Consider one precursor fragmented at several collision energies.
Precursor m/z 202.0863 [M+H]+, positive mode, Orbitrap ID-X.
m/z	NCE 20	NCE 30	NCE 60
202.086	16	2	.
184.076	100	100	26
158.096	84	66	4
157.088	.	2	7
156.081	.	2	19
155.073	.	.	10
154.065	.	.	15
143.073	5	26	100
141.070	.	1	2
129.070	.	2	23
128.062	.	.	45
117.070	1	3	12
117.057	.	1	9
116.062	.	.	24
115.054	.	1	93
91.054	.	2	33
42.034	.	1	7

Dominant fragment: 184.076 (C12H10NO+) at low energy, 143.073 (C10H9N+) at high energy.
Annotated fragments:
184.076 C12H10NO+, 158.096 C11H12N+, 156.081 C11H10N+, 154.065 C11H8N+, 143.073 C10H9N+
State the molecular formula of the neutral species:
C12H11NO2
Structure, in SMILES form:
Cn1ccc(C(=O)O)c1-c1ccccc1
